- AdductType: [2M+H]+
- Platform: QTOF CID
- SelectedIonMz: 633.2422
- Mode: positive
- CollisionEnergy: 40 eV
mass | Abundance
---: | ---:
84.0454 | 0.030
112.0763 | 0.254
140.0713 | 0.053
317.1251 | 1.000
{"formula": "C15H16N4O4", "fragments": "317.1251 C15H17N4O4+, 112.0763 C6H10NO+, 84.0454 C4H6NO+", "rdbe": "10", "smiles": "CCN1CC(c2nc(-c3cc([N+](=O)[O-])ccc3C)no2)CC1=O"}
